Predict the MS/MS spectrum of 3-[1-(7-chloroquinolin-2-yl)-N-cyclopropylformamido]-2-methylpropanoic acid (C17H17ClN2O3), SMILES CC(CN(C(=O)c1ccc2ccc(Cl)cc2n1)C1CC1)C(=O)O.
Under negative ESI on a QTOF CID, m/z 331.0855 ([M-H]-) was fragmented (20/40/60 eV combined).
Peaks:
(162.0144 113)
(176.0259 41)
(192.0218 189) [C10H7ClNO-]
(245.0481 1000) [C13H10ClN2O-]
(246.0466 25)
(259.0993 29) [C15H16ClN2-]
(331.0839 282) [C17H16ClN2O3-]
